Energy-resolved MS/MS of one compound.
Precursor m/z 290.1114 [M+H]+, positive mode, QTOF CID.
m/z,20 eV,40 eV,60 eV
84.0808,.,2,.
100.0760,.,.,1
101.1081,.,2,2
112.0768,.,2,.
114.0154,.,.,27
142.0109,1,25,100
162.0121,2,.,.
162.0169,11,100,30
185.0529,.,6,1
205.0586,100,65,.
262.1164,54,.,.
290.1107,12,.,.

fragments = 262.1164 C11H15F3N3O+, 205.0586 C8H8F3N2O+, 162.0169 C6H3F3NO+, 114.0154 C5H2F2N+
formula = C12H14F3N3O2
smiles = CC1(C)C(=O)NCCN1C(=O)c1c[nH]c(C(F)(F)F)c1
